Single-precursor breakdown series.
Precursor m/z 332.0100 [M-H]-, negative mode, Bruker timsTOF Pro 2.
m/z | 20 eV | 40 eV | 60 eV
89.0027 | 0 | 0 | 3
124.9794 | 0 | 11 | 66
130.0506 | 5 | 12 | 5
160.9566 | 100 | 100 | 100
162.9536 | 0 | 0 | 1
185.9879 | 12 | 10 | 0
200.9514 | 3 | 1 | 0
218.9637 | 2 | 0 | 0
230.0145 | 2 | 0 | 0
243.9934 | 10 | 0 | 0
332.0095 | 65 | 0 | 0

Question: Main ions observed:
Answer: 243.9934 C10H8Cl2NO2-, 185.9879 C8H6Cl2N-, 160.9566 C6H3Cl2O-, 130.0506 C5H8NO3-, 124.9794 C6H2ClO-
Question: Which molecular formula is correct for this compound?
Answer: C13H13Cl2NO5
Question: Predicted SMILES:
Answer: O=C(O)C1CN(C(=O)COc2ccc(Cl)c(Cl)c2)CCO1
